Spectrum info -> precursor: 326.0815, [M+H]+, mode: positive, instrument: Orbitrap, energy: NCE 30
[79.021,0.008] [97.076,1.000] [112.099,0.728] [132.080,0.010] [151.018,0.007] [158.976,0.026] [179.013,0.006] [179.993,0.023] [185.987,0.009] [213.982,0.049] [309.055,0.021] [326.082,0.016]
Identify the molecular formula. C15H17Cl2N3O. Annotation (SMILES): COc1c(C(C#N)N2N=C(C)CC2(C)C)ccc(Cl)c1Cl.
